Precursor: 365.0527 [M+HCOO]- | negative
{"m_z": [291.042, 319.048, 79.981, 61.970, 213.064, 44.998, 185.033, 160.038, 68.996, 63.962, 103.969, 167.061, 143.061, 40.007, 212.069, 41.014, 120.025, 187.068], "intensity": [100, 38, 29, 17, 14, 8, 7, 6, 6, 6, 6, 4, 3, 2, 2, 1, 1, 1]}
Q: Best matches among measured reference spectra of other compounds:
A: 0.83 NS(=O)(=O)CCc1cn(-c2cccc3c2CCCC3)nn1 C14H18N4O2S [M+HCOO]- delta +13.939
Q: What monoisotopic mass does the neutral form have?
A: 320.0555
Q: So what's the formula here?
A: C11H11F3N4O2S
Q: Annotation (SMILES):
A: NS(=O)(=O)CCc1cn(-c2ccccc2C(F)(F)F)nn1
Q: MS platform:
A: Orbitrap ID-X, MSn scans merged into one pseudo-MS2
Q: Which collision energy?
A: NCE 15/20/40/60 merged
